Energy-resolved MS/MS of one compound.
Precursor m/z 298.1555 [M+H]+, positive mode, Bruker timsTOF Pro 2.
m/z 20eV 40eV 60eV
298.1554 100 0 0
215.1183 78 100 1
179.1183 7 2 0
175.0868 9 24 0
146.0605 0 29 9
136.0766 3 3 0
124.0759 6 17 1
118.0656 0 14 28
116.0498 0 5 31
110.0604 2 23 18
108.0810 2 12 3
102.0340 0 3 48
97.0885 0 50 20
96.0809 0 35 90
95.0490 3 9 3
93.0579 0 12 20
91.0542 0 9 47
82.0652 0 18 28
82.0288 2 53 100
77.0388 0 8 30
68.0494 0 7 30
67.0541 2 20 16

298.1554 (C17H20N3O2+) rules the low-energy spectrum, and 82.0288 (C4H4NO+) rules the high-energy one.
Fragments: 215.1183 C13H15N2O+; 175.0868 C10H11N2O+; 146.0605 C9H8NO+; 124.0759 C7H10NO+; 118.0656 C8H8N+; 116.0498 C8H6N+; 110.0604 C6H8NO+; 108.0810 C7H10N+
Formula: C17H19N3O2
Name: 3-{2-[2-(3-methyl-1,2-oxazol-5-yl)pyrrolidin-1-yl]ethoxy}benzonitrile
Smiles: Cc1cc(C2CCCN2CCOc2cccc(C#N)c2)on1
